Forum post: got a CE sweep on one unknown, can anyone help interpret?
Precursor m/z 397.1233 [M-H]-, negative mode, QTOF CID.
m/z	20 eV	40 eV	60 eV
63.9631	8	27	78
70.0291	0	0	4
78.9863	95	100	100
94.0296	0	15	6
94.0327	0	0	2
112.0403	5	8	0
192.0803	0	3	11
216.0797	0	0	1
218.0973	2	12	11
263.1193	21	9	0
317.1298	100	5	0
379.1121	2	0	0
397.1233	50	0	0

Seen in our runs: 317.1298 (C20H17N2O2-) tops the low-energy scan, 78.9863 (CH3O2S-) tops the high-energy scan.
- Major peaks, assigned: 317.1298 C20H17N2O2-; 263.1193 C17H15N2O-; 218.0973 C16H12N-; 192.0803 C14H10N-; 94.0296 C5H4NO-; 78.9863 CH3O2S-; 63.9631 O2S-
- Which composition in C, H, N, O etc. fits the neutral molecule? C21H22N2O4S
- What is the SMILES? O=C(CCc1c(-c2ccccc2)[nH]c2ccccc12)NC1CS(=O)(=O)CC1O
- Compound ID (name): rac-N-[(3R,4R)-4-hydroxy-1,1-dioxo-1lambda6-thiolan-3-yl]-3-(2-phenyl-1H-indol-3-yl)propanamide
